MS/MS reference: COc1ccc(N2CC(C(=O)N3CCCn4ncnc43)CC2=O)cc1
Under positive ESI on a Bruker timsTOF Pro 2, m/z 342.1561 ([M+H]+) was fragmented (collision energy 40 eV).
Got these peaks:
strong (>30%): 125.083 [C5H9N4+] 136.076 [C8H10NO+] 179.093 [C8H11N4O+] 191.093 [C9H11N4O+] 218.082 [C12H12NO3+]
medium (5-30%): 97.051 [C3H5N4+] 122.060 [C7H8NO+] 159.068 [C8H7N4+] 172.076 [C11H10NO+] 190.087 [C11H12NO2+]
weak (<5%): 108.057 [C5H6N3+] 121.052 [C5H5N4+] 147.068 [C7H7N4+] 148.075 [C9H10NO+] 149.047 [C6H5N4O+] 150.055 [C8H8NO2+] 162.092 [C10H12NO+] 175.063 [C8H7N4O+] 207.087 [C9H11N4O2+]
Ion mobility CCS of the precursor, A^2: 184.1
